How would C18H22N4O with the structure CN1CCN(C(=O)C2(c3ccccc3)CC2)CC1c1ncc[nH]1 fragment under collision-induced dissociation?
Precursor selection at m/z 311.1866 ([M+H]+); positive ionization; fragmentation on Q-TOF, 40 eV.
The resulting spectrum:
strong (>30%): 117.0700
medium (5-30%): 243.1493 145.0647 115.0544 98.0839
weak (<5%): 97.0762 91.0543 69.0447
CCS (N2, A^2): 171.1
